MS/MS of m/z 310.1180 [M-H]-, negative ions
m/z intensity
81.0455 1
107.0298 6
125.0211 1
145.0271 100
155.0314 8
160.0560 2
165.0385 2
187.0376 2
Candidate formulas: C15H16F3N3O (+2.3 ppm), C12H23ClFN3OS (+5.9 ppm), C11H23FN3O2PS (+6.5 ppm), C10H19F2N5O2S (+8.1 ppm); 36 CHNOPSFCl formulas within 10 ppm
Which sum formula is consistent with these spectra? C15H16F3N3O
From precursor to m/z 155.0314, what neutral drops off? C7H10FN3
SMILES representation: N1(Cc2c[nH]cn2)CCOC(c2ccc(C(F)(F)F)cc2)C1
Name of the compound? 4-[(1H-imidazol-4-yl)methyl]-2-[4-(trifluoromethyl)phenyl]morpholine
Instrument: Bruker timsTOF Pro 2
Collision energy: 60 eV
Collision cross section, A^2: 171.9
